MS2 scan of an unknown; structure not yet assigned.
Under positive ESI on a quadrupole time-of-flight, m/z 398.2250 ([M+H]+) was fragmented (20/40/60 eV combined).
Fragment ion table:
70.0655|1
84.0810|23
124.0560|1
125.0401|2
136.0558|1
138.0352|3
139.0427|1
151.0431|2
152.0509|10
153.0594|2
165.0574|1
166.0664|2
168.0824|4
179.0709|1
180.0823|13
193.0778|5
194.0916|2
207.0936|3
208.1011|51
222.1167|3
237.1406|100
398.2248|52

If [M+H]+ is correct, the neutral compound is 398.2250 - 1.0073 = 397.2177 Da.
formula_candidates=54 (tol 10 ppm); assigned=C23H28FN3O2; error=+2.9 ppm; rdbe=11
Fragment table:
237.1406 C13H18FN2O+, loss of C10H11NO
208.1011 C11H13FN2O+, loss of C12H16NO
193.0778 C10H10FN2O+, loss of C13H19NO
180.0823 C10H11FNO+, loss of C13H18N2O
168.0824 C9H11FNO+, loss of C14H18N2O
152.0509 C8H7FNO+, loss of C15H22N2O
84.0810 C5H10N+, loss of C18H19FN2O2
Annotation: COc1cc(F)ccc1N1CCN(C(C)C(=O)N2CCc3ccccc3C2)CC1, C23H28FN3O2
